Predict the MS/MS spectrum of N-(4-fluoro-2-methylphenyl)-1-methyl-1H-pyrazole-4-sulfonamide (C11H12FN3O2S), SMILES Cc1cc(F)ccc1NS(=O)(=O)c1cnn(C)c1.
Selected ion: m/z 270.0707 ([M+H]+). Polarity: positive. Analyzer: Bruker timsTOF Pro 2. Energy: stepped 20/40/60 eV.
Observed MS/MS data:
# Ion m/z  RA  annotation
77.0391  4  C6H5+
81.0453  36  C4H5N2+
82.0530  76  C4H6N2+
97.0449  6  C6H6F+
104.0498  2  C7H6N+
107.0295  3  C7H4F+
124.0561  83  C7H7FN+
125.0637  95
145.0073  4  C4H5N2O2S+
146.0148  2
147.0225  22  C4H7N2O2S+
270.0710  100  C11H13FN3O2S+
CCS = 162.5
